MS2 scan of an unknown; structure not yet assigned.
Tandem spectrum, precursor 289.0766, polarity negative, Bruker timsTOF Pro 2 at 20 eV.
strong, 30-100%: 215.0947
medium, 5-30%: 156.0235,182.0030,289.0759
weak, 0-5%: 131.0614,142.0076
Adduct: [M-H]-
Precursor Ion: C13H13N4O2S-
Formula: C13H14N4O2S
Rdbe: 9
Smiles: Cc1cccc(NC(=O)CSc2nnc(C)c(O)n2)c1
